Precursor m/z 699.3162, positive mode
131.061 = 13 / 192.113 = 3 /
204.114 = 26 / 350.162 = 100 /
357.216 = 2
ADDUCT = [2M+H]+
FORMULA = C19H19N5O2
FRAGMENTS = 350.162 C19H20N5O2+, 204.114 C11H14N3O+, 131.061 C8H7N2+
GROUPS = amide, urea, benzene ring, pyrazole
SMILES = O=C(Cn1ncc2ccccc21)Nc1cccc(N2CCCNC2=O)c1
INSTRUMENT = Bruker timsTOF Pro 2
COLLISION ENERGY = stepped 20/40/60 eV
CCS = 257.9
